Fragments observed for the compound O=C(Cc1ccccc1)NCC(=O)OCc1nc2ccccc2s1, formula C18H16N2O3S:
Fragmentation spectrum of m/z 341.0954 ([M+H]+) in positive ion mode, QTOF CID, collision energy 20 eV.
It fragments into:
Peak m/z | 148.022 | 150.018 | 166.033 | 181.031 | 223.054 | 238.069 | 266.064 | 278.121 | 341.096
norm. int. | 100 | 4 | 5 | 3 | 4 | 2 | 5 | 6 | 26
assignment | C8H6NS+ | - | C8H8NOS+ | - | - | - | - | - | C18H17N2O3S+
